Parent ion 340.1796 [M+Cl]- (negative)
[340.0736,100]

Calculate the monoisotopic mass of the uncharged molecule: 305.2103
Which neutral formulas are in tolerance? C17H27N3O2 (-0.4 ppm), C10H27N9S (-2.7 ppm), C14H28FN3O3 (-4.2 ppm), C10H24FN9O (+4.6 ppm); 5 CHNOPSFCl formulas within 5 ppm
Molecular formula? C17H27N3O2
How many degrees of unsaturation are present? 6
MS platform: Orbitrap ID-X
CE: stepped or merged NCE 15/20/60
